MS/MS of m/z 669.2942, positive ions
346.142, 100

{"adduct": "[2M+Na]+", "formula": "C20H21NO3", "precursor_ion": "C40H42N2NaO6+", "instrument": "Bruker timsTOF Pro 2", "collision_energy": "stepped 20/40/60 eV", "ccs": "243.4"}
